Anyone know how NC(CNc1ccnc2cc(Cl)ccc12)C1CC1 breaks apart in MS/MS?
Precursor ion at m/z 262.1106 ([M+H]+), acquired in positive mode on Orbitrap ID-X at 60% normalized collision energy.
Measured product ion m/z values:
+ (0-5%) | 65.0385 [C5H5+] 164.0260 [C9H7ClN+]
++ (5-30%) | 179.0370 [C9H8ClN2+] 163.0182 [C9H6ClN+] 67.0541 [C5H7+] 191.0369 [C10H8ClN2+] 156.0680 [C10H8N2+] 168.0681 [C11H8N2+] 169.0759 [C11H9N2+]
+++ (30-100%) | 203.0369 [C11H8ClN2+] 177.0339
